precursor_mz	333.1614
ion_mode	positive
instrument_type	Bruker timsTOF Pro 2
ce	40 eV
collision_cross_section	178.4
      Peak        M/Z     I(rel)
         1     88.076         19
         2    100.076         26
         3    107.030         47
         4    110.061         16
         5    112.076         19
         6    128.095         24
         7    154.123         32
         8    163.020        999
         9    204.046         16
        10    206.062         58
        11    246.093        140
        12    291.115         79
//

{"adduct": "[M+H]+", "neutral_mass": "332.1536", "precursor_ion": "C18H22FN2O3+", "fragments": "291.115 C15H16FN2O3+; 246.093 C14H13FNO2+; 206.062 C11H9FNO2+; 163.020 C9H4FO2+; 107.030 C7H4F+", "neutral_losses": "C4H9NO (morpholine) to 246.093", "diagnostic_ions": "100.076 = methylene-morpholinium", "formula": "C18H21FN2O3", "rdbe": "9", "groups": "amide, tertiary amine, benzene ring, morpholine, pyrrolidine, furan, aryl fluoride", "name": "4-[1-(7-fluoro-1-benzofuran-2-carbonyl)-4-methylpyrrolidin-3-yl]morpholine", "smiles": "CC1CN(C(=O)c2cc3cccc(F)c3o2)CC1N1CCOCC1"}
